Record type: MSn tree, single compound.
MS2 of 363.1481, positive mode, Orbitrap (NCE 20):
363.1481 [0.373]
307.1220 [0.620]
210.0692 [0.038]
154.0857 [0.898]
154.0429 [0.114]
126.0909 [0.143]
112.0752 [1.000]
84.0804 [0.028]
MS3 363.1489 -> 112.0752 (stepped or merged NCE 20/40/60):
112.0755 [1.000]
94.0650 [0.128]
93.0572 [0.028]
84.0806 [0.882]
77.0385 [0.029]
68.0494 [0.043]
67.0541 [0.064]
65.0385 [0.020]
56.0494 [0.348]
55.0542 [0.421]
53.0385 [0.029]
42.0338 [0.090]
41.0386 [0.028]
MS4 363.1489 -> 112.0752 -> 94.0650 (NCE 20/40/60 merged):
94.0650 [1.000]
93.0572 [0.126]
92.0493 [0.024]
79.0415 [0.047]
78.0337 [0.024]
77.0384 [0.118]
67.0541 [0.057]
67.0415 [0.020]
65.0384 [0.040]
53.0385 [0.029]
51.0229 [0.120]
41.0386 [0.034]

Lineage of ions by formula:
C17H23N4O3S+ -(C11H13N3O2S)-> C6H10NO+ -(H2O)-> C6H8N+
- Precursor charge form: [M+H]+
- Formula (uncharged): C17H22N4O3S
- Translate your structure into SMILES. CCc1nnc(-c2cc(NC(=O)C3CCN(C(C)=O)CC3)c(C)s2)o1
- Identity: 1-ACETYL-N-[5-(5-ETHYL-1,3,4-OXADIAZOL-2-YL)-2-METHYLTHIOPHEN-3-YL]PIPERIDINE-4-CARBOXAMIDE
